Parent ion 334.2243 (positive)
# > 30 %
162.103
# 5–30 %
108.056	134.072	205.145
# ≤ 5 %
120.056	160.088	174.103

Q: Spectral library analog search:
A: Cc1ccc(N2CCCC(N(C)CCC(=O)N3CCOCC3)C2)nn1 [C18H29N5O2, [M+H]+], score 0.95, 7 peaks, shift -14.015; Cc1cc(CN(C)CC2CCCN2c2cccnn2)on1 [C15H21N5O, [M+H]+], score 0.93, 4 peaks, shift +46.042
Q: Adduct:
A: [M+H]+
Q: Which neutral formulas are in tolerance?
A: C17H27N5O2 (+1.6 ppm), C12H28ClN9 (+4.2 ppm), C12H27F4N5O (+5.6 ppm), C12H25F2N9 (-9.2 ppm); 13 CHNOPSFCl formulas within 10 ppm
Q: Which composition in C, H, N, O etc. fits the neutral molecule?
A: C17H27N5O2
Q: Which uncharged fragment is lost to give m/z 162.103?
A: C8H16N2O2
Q: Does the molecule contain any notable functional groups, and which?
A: amide; tertiary amine; piperidine; morpholine
Q: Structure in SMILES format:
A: N1(c2cccnn2)CCCC(N(C)CCC(=O)N2CCOCC2)C1
Q: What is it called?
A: 3-{methyl[1-(pyridazin-3-yl)piperidin-3-yl]amino}-1-(morpholin-4-yl)propan-1-one
Q: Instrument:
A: Bruker timsTOF Pro 2
Q: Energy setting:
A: 40 eV
Q: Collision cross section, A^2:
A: 175.2
